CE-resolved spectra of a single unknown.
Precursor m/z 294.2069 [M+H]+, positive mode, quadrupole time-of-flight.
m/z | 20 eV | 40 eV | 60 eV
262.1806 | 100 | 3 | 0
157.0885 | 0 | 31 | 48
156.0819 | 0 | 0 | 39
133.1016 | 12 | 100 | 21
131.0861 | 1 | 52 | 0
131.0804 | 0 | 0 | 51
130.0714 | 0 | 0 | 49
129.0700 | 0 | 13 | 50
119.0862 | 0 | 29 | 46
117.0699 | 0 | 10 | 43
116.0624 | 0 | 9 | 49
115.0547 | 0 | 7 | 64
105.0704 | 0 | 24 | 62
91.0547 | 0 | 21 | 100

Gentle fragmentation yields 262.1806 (C16H24NO2+) as the main ion, while stronger fragmentation makes 91.0547 (C7H7+) the main ion.
List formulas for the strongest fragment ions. 262.1806 C16H24NO2+, 157.0885 C11H11N+, 156.0819 C11H10N+, 133.1016 C10H13+, 131.0861 C10H11+, 129.0700 C10H9+, 119.0862 C9H11+, 117.0699 C9H9+. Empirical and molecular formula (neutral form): C17H27NO3. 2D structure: COC(CN1CC(c2cc(C)ccc2C)OCC1C)OC.
